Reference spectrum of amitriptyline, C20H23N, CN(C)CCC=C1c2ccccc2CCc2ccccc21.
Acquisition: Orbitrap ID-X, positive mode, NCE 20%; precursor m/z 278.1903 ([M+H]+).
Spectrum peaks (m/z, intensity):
Ion m/z;norm. int.
84.0803;55
91.0538;200
105.0694;177
117.0695;190
155.0850;47
191.0854;77
233.1325;493
278.1908;1000
